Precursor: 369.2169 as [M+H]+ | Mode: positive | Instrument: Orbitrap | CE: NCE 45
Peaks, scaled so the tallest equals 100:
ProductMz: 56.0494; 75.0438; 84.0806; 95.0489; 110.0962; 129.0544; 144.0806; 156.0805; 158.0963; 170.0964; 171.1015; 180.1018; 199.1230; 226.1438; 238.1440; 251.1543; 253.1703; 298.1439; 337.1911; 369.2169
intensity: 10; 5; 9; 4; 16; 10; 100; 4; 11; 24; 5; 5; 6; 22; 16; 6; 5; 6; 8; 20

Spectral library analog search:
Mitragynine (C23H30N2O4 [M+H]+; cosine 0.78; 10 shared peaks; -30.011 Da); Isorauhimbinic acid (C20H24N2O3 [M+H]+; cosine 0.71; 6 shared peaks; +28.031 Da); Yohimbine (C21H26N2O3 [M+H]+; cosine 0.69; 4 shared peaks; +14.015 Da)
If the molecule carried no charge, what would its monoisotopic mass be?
368.2100
Formula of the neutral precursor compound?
C22H28N2O3
Q: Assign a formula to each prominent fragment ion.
226.1438 C12H20NO3+, 170.0964 C12H12N+, 144.0806 C10H10N+
Loss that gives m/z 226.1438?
C10H9N
Class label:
Corynanthean-type alkaloids
Biosynthetic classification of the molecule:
Alkaloids; Tryptophan alkaloids
Propose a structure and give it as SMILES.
CCC1CN2CCc3c([nH]c4ccccc34)C2CC1C(=COC)C(=O)OC
Compound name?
Hirsutine
Producing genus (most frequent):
Uncaria
